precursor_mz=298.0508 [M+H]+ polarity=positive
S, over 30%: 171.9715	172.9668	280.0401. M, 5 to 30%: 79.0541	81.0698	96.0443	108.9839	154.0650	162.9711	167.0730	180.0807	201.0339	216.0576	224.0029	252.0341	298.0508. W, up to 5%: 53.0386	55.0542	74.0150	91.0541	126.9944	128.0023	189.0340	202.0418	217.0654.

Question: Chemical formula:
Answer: C13H13Cl2N3O
Question: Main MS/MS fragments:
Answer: 280.0401 C13H12Cl2N3+, 108.9839 C6H2Cl+, 53.0386 C4H5+
Question: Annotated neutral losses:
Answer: H2O (water) to 280.0401
Question: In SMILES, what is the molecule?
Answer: OC1(Cc2cn(-c3ccc(Cl)c(Cl)c3)nn2)CCC1
Question: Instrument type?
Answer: Orbitrap ID-X, MSn scans merged into one pseudo-MS2
Question: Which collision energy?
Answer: merged NCE 15/20/40/60
